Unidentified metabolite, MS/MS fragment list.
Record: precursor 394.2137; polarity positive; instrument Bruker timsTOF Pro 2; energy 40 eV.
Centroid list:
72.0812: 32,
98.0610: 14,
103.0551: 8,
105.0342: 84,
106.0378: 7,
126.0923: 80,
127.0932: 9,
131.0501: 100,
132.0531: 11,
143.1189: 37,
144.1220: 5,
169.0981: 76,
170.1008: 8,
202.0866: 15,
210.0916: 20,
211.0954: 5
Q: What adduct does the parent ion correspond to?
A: [M+H]+
Q: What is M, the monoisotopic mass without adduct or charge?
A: 393.2052
Q: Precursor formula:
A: C23H28N3O3+
Q: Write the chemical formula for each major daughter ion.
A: 210.0916 C14H12NO+, 202.0866 C12H12NO2+, 169.0981 C8H13N2O2+, 143.1189 C7H15N2O+, 131.0501 C9H7O+, 126.0923 C7H12NO+, 105.0342 C7H5O+, 72.0812 C4H10N+
Q: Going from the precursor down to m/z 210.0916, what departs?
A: C9H16N2O2
Q: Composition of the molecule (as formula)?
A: C23H27N3O3
Q: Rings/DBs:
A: 12
Q: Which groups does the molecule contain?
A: amide, benzene ring, pyrrolidine
Q: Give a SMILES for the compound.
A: c1(C(CC(=O)NCCC(=O)N2CCCC2)NC(=O)c2ccccc2)ccccc1
